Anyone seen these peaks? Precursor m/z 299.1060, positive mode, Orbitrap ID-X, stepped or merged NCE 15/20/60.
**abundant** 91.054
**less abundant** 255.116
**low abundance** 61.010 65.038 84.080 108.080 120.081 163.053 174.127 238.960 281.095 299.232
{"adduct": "[M+H]+", "neutral_mass": "298.0987", "formula": "C13H18N2O4S", "rdbe": "6", "smiles": "C(=O)(OCc1ccccc1)N1CCCC(S(N)(=O)=O)C1"}
